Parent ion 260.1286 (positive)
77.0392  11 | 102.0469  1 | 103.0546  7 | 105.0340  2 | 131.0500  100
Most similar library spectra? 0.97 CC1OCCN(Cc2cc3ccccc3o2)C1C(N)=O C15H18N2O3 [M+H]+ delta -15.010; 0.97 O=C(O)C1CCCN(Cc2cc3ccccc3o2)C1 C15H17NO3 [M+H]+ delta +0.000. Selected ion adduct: [M+H]+. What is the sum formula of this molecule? C15H17NO3. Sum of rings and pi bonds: 8. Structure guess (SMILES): CN(Cc1cc2ccccc2o1)CC1CCOC1=O. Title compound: 3-({[(1-benzofuran-2-yl)methyl](methyl)amino}methyl)oxolan-2-one. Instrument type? Bruker timsTOF Pro 2. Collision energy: stepped 20/40/60 eV. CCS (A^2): 159.8.
